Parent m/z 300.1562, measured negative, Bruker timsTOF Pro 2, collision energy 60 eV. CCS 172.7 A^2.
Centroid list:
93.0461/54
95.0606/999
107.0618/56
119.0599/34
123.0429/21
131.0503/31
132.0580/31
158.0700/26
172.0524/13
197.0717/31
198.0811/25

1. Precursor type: [M-H]-
2. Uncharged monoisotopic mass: 301.1651
3. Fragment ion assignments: 107.0618 C6H7N2-; 95.0606 C5H7N2-; 93.0461 C5H5N2-
4. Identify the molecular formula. C14H19N7O
5. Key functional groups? amide, imidazole
6. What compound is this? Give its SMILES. C1(Cn2nnnc2CNC(=O)C2CCc3cncn3C2)CC1
